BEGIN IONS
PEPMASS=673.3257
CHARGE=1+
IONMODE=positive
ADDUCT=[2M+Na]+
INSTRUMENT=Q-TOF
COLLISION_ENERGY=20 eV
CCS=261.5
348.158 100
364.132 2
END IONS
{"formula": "C20H23NO3", "fragments": "348.158 C20H23NNaO3+"}
